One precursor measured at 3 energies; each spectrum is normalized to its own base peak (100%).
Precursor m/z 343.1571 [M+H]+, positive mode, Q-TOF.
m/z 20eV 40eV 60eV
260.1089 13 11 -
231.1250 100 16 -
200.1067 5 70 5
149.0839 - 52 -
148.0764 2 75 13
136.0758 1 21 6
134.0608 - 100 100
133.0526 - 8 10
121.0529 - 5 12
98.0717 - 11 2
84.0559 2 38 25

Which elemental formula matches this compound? C18H19FN4O2
Which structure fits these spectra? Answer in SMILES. COc1ccc(COc2cccc(F)c2)cc1NCc1ncnn1C
